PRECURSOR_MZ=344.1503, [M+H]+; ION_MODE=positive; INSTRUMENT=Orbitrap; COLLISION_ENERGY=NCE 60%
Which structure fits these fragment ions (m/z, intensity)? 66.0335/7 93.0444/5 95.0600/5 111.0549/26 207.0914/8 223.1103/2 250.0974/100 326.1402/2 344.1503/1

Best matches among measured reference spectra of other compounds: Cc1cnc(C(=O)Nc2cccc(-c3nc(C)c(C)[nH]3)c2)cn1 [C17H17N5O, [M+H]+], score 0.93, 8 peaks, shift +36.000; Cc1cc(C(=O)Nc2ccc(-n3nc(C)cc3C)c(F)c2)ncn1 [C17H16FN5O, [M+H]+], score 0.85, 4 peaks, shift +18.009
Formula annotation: C20H17N5O
Note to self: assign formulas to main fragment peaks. 250.0974 C15H12N3O+; 207.0914 C14H11N2+; 95.0600 C5H7N2+; 93.0444 C5H5N2+
SMILES: Cc1cncc(C(=O)Nc2cccc(-c3cn4cccc(C)c4n3)c2)n1
